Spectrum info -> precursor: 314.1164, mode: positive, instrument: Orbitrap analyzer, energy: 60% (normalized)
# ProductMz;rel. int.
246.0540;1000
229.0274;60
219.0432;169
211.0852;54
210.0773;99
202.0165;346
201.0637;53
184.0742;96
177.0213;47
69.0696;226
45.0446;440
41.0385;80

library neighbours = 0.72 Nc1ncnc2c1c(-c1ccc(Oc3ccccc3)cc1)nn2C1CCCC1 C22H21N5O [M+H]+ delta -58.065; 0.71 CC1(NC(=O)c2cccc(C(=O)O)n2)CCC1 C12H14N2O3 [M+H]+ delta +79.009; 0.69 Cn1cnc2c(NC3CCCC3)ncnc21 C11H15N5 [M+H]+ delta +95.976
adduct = [M+H]+
neutral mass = 313.1094
formula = C16H16ClN5
rdbe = 11
smiles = Clc1ccccc1-n1ncc2c(NC3CCCC3)ncnc21
